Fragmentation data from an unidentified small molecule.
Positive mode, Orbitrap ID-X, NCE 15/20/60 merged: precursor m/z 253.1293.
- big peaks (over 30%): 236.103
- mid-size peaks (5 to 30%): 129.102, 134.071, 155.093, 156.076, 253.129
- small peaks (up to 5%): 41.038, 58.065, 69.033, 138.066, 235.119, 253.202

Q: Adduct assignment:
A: [M+H]+
Q: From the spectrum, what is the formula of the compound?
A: C11H16N4O3
Q: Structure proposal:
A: CCn1cc(NC(=O)C2CCOC2)c(C(N)=O)n1
